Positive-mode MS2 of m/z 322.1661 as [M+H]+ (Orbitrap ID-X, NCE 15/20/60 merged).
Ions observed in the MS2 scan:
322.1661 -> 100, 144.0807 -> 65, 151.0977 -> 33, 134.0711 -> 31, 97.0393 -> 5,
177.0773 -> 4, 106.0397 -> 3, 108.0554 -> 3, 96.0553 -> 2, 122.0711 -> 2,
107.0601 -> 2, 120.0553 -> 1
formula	C18H19N5O
smiles	Cn1cc(CC(=O)N2CC(Nc3ncccn3)C2)c2ccccc21
